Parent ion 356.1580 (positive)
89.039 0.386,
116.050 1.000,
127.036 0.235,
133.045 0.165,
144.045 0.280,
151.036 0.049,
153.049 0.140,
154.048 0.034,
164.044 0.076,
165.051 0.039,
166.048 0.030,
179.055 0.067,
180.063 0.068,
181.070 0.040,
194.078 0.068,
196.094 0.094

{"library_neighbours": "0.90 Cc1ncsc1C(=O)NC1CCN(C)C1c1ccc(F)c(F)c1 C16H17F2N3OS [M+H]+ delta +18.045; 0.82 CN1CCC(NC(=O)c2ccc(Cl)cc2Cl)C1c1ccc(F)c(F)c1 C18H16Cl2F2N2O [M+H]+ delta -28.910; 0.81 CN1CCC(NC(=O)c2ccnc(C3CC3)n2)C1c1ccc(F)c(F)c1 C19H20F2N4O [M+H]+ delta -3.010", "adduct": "[M+H]+", "candidate_formulas": "C13H30N3O2PS2 (-2.8 ppm), C20H19F2N3O (+3.1 ppm), C14H21N5O6 (+4.3 ppm); 57 CHNOPSFCl formulas within 10 ppm", "formula": "C20H19F2N3O", "fragments": "196.094 C11H12F2N+; 144.045 C9H6NO+; 127.036 C7H5F2+", "smiles": "Cc1cc(C#N)ccc1C(=O)NC1CCN(C)C1c1ccc(F)c(F)c1", "instrument": "Bruker timsTOF Pro 2", "collision_energy": "60 eV", "ccs": "191.9"}
